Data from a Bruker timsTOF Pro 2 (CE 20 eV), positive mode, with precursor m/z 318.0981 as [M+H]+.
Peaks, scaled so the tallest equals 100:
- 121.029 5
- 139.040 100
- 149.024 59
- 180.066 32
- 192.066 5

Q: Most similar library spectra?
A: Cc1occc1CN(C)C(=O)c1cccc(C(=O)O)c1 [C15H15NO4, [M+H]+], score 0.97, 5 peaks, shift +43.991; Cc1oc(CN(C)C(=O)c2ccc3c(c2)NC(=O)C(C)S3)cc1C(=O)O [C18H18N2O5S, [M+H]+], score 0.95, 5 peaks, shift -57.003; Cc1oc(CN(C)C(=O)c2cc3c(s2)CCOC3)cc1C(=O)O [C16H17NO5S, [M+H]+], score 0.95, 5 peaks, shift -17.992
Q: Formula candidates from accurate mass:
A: C10H21Cl2N3O4 (-0.3 ppm), C16H15NO6 (+2.8 ppm), C12H19F4NS2 (+4.2 ppm), C14H12FN5O3 (-5.0 ppm), C11H21F2NO3S2 (-7.2 ppm); 52 CHNOPSFCl formulas within 10 ppm
Q: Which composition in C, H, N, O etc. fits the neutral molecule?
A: C16H15NO6
Q: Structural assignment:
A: Cc1oc(CN(C)C(=O)c2cccc3c2OCO3)cc1C(=O)O
